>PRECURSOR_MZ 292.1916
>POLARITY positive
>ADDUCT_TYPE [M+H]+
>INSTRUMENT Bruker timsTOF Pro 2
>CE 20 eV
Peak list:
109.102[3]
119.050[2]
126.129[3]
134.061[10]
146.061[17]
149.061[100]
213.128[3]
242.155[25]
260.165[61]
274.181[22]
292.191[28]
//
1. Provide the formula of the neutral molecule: C17H25NO3
2. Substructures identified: amide, alcohol, methoxy, benzene ring
3. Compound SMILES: COCc1ccccc1C(=O)NCC1(C)CCCCC1O
